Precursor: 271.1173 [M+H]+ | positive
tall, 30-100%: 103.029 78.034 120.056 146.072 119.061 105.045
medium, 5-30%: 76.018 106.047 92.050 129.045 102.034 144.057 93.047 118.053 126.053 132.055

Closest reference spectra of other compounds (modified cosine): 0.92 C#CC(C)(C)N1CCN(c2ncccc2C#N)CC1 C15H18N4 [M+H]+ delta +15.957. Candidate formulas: C8H19ClN4O4 (+2.0 ppm), C12H13F3N4 (+2.9 ppm), C9H20ClFN4S (+7.0 ppm), C9H14N6O4 (+8.8 ppm); 23 CHNOPSFCl formulas within 10 ppm. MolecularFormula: C12H13F3N4. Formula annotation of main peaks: 120.056 C6H6N3+, 103.029 C6H3N2+, 78.034 C5H4N+. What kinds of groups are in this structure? tertiary amine; nitrile; pyridine; piperazine; trifluoromethyl. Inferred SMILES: N#Cc1cccnc1N1CCN(CC(F)(F)F)CC1. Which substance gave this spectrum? 2-[4-(2,2,2-trifluoroethyl)piperazin-1-yl]pyridine-3-carbonitrile. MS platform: Bruker timsTOF Pro 2. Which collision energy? 60 eV. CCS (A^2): 156.7.
